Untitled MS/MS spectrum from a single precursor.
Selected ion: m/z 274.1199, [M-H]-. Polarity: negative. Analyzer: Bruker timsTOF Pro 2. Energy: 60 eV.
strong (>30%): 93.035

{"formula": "C14H17N3O3", "smiles": "Cc1n[nH]c(C(=O)NC(C)COc2ccccc2)c1O"}
